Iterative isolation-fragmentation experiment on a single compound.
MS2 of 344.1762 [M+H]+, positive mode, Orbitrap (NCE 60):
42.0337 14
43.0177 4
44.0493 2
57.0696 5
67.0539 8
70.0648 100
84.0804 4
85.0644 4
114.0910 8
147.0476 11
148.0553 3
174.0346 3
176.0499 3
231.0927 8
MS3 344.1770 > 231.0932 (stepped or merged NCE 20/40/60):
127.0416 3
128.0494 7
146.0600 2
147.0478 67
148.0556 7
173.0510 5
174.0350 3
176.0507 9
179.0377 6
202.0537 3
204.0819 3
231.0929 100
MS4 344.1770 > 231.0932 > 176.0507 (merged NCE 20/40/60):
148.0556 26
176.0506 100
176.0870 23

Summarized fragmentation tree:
C19H23FN3O2+ -(C6H11NO)-> C13H12FN2O+ -(C3H5N)-> C10H7FNO+
{"formula": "C19H22FN3O2", "smiles": "O=C(NCC1CCN1C1CCOCC1)c1cc(F)c2ncccc2c1"}
